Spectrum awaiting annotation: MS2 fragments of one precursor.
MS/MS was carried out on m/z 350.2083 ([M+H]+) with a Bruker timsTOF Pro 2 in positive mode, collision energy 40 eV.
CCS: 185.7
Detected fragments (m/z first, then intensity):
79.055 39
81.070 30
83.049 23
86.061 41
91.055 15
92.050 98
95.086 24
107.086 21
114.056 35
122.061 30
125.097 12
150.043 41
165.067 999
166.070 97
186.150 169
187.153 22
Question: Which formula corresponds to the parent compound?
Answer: C18H27N3O4
Question: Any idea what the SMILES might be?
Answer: COc1ccc(C)nc1NC(=O)N1CCOCC1CC1CCOCC1
